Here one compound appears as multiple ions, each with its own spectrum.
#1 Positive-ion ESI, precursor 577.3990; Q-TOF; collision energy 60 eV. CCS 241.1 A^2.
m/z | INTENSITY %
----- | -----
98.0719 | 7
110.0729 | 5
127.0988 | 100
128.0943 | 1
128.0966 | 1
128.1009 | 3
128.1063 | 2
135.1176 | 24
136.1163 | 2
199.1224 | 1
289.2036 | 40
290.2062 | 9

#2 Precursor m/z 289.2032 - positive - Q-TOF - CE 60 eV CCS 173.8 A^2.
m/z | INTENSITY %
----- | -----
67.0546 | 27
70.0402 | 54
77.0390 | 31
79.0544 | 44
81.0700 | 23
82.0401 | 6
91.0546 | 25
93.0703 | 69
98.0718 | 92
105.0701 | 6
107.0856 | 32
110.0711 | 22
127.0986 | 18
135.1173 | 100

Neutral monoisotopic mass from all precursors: 288.1959 from 577.3990 as [2M+H]+; 288.1959 from 289.2032 as [M+H]+.
Which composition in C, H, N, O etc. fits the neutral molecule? C16H24N4O
Which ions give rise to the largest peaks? from the [2M+H]+ precursor, 289.2036 C16H25N4O+; 135.1176 C10H15+; 127.0988 C5H11N4+; 110.0729 C5H8N3+; 98.0719 C4H8N3+
Any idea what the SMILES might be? CCn1cnnc1CNC(=O)C1C2CC3CC(C2)CC1C3
